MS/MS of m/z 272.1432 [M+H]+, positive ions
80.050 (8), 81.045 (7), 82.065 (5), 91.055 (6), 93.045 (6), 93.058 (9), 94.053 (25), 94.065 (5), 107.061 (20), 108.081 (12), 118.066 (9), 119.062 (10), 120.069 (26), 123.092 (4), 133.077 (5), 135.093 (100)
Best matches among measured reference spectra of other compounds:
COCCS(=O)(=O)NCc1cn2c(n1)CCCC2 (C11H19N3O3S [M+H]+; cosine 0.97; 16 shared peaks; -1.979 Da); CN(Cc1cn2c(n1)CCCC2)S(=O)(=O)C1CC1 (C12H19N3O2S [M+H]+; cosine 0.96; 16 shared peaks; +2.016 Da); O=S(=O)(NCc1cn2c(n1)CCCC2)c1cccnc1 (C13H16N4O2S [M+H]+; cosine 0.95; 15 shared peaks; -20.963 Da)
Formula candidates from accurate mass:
C12H21N3O2S (+1.8 ppm), C7H16F3N7O (-3.4 ppm), C14H22ClNO2 (+7.4 ppm); 17 CHNOPSFCl formulas within 10 ppm
Write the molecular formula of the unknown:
C12H21N3O2S
What's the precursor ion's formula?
C12H22N3O2S+
Can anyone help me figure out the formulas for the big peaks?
135.093 C8H11N2+; 120.069 C7H8N2+; 118.066 C8H8N+; 107.061 C6H7N2+; 94.053 C5H6N2+; 93.058 C6H7N+; 93.045 C5H5N2+; 81.045 C4H5N2+
What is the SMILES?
CCCCS(=O)(=O)NCc1cn2c(n1)CCCC2
Name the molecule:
N-({5H,6H,7H,8H-imidazo[1,2-a]pyridin-2-yl}methyl)butane-1-sulfonamide
Instrument:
Bruker timsTOF Pro 2
CE:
60 eV
Collision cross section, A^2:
165.3
